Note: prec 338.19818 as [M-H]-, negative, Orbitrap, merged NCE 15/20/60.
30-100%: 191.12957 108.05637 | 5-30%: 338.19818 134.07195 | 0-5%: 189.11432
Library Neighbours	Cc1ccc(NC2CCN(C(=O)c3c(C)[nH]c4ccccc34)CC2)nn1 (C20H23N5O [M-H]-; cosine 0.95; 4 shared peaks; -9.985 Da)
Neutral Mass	339.2059
Formula	C19H25N5O
Fragments	191.12957 C10H15N4-, 134.07195 C7H8N3-, 108.05637 C5H6N3-
Smiles	Cc1cc(NC2CCN(C(=O)Nc3ccc(C)c(C)c3)CC2)ncn1
